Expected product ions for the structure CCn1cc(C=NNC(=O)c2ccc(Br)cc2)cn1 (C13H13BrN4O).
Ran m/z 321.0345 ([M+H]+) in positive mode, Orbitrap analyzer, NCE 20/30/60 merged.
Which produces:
44.013;3,67.029;3,69.044;8,94.040;99
97.076;21,122.071;100,172.959;8,181.960;2
182.944;63,197.955;3,199.970;9,224.966;2
321.034;75
